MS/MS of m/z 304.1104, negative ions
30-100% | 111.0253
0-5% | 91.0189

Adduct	[M-H]-
Formula	C15H16FN3O3
Fragments	111.0253 C6H4FO-, 91.0189 C6H3O-
Smiles	N(CCOc1ccc(F)cc1)C(=O)Cn1cnc(C)cc1=O
Instrument	Orbitrap ID-X
Collision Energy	NCE 60%
